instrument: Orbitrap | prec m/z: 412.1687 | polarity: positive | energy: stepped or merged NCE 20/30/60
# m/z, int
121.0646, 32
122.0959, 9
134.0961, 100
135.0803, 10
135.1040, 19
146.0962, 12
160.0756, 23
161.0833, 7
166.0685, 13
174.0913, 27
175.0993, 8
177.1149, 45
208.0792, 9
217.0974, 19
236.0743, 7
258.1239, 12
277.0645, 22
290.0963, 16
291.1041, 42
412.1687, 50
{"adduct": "[M+H]+", "formula": "C22H25N3O3S", "smiles": "Cc1cc(C)c(NC(=O)CSc2nnc(COc3c(C)cccc3C)o2)c(C)c1"}
